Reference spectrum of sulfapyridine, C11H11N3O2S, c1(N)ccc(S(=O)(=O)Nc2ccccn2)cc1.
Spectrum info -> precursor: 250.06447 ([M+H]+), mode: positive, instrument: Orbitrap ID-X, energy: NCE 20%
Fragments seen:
>30%	156.01123 [C6H6NO2S+]	184.08697	250.06429 [C11H12N3O2S+]
5-30%	92.04948 [C6H6N+]	95.06029 [C5H7N2+]	108.04432	157.00652 [C5H5N2O2S+]
